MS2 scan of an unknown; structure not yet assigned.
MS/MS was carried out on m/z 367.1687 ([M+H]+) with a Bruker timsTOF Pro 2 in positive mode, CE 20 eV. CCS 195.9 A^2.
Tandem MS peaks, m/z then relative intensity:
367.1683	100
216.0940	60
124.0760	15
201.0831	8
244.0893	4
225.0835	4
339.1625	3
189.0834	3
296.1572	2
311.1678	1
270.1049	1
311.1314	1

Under [M+H]+, neutral M equals 367.1687 - 1.0073 = 366.1614 Da.
Elemental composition C19H19FN6O (+2.7 ppm, RDBE 13), picked from 75 formulas within 10 ppm.
Fragment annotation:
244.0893 C13H11FN3O+, loss of C6H9N3
216.0940 C12H11FN3+, loss of C7H9N3O
201.0831 C12H10FN2+, loss of C7H10N4O
189.0834 C11H10FN2+, loss of C8H10N4O
Fragments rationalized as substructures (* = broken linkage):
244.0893 *C(=O)N1CCc2c(ncn2-c2ccc(F)cc2)C1
216.0940 *N1CCc2c(ncn2-c2ccc(F)cc2)C1
201.0831 *CCc1c(C*)ncn1-c1ccc(F)cc1
Hence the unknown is C1CC(n2cc(C(=O)N3CCc4c(ncn4-c4ccc(F)cc4)C3)nn2)C1, corresponding to C19H19FN6O.
